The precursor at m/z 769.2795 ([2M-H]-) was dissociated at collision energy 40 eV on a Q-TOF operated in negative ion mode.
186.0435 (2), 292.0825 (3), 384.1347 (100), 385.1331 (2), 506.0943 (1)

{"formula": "C23H19N3O3", "precursor_ion": "C46H37N6O6-", "fragments": "384.1347 C23H18N3O3-", "rdbe": "16"}
